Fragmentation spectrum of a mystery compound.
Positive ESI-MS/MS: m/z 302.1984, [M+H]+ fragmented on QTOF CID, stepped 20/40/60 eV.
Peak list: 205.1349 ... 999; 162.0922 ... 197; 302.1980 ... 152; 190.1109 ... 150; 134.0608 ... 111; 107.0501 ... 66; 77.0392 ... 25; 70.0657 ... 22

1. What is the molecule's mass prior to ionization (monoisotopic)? 301.1903
2. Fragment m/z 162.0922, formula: C10H12NO+
3. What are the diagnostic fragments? 77.0392 = phenyl
4. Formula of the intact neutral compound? C16H23N5O
5. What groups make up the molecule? methoxy, tertiary amine, aniline nitrogen, benzene ring, piperazine
6. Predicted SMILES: c1ccc(N2CCN(Cc3nnc(C)n3C)CC2)cc1OC
